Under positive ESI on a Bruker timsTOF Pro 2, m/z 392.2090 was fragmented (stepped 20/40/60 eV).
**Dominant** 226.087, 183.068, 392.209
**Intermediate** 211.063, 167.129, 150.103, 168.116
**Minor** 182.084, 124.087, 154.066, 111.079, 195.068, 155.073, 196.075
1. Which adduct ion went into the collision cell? [M+H]+
2. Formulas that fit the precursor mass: C14H27ClFN9O (+1.6 ppm), C22H25N5O2 (+2.3 ppm), C16H30FN5O3S (-9.2 ppm); 63 CHNOPSFCl formulas within 10 ppm
3. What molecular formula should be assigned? C22H25N5O2
4. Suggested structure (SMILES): CCc1nc2n(n1)CC(NC(=O)c1ccccc1Nc1ccc(OC)cc1)CC2
